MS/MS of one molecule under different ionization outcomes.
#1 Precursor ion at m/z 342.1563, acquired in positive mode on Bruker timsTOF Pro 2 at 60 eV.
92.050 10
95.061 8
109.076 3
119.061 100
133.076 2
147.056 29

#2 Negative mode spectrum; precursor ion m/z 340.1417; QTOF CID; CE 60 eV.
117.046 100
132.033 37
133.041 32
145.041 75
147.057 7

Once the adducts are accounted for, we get 341.1490 from 342.1563 as [M+H]+; 341.1490 from 340.1417 as [M-H]-.
{"formula": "C17H19N5O3", "fragments": "from the [M-H]- precursor, 147.057 C8H7N2O-; 145.041 C8H5N2O-; 133.041 C7H5N2O-; 117.046 C7H5N2-", "smiles": "Cn1nccc1C1OCCC1NC(=O)Cn1c(=O)[nH]c2ccccc21"}
